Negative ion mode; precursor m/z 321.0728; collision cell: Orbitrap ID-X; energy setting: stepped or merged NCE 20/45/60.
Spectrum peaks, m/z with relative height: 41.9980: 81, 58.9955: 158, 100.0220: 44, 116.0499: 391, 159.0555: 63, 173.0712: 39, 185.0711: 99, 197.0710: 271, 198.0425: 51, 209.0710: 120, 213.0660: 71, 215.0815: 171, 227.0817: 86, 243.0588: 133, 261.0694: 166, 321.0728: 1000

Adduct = [M-H]-
Formula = C15H18N2O2S2
Smiles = C1CSCC(O)(CNC(=O)c2cc3ccccc3[nH]2)CS1
